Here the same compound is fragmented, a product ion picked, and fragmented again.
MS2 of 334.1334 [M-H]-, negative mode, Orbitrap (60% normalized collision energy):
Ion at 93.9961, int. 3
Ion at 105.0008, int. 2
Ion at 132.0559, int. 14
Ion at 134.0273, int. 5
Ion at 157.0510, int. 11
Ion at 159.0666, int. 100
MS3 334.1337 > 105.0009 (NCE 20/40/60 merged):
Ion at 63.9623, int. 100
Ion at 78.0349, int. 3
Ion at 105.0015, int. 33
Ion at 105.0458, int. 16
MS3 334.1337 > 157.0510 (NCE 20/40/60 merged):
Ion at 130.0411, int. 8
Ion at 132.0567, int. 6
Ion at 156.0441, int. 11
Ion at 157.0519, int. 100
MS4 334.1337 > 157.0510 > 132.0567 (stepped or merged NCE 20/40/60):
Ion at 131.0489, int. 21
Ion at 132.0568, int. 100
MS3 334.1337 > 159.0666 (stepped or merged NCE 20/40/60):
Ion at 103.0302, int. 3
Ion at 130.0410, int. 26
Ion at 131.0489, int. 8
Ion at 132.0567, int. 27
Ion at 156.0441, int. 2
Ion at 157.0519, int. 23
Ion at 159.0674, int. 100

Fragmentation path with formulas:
C15H20N5O2S- -(C12H15N5)-> C3H5O2S-
C15H20N5O2S- -(C7H15NO2S)-> C8H5N4-
C15H20N5O2S- -(C7H13NO2S)-> C8H7N4-
Formula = C15H21N5O2S
Smiles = Cc1cc2ncnc(N3CC(CN(C)S(=O)(=O)C4CC4)C3)c2[nH]1
